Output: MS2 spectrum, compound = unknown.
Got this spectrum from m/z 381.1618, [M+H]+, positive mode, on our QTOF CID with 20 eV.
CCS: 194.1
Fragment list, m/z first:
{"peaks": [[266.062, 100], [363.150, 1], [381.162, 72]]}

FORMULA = C22H21FN2O3
SMILES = O=C(NCC1CCCOC1)c1ccccc1-c1ncc(-c2ccc(F)cc2)o1
